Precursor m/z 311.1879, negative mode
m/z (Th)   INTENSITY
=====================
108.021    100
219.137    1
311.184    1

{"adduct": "[M-H]-", "candidate_formulas": "C10H26ClFN8 (-0.4 ppm), C18H24N4O (+0.5 ppm), C13H30FN2O3P (-8.4 ppm); 21 CHNOPSFCl formulas within 10 ppm", "formula": "C18H24N4O", "fragments": "108.021 C4H2N3O-", "smiles": "CC1(C)CCCC(C(=O)Nc2cnn(Cc3ccccn3)c2)C1", "instrument": "Bruker timsTOF Pro 2", "collision_energy": "40 eV", "ccs": "189.2"}
